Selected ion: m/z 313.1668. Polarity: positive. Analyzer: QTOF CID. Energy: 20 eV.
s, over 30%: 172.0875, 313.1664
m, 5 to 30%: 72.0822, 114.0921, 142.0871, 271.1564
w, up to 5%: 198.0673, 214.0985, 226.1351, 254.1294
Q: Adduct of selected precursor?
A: [M+H]+
Q: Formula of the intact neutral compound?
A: C17H20N4O2
Q: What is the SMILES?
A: CCCC(NC(C)=O)C(=O)Nc1cnc(-c2ccccc2)nc1
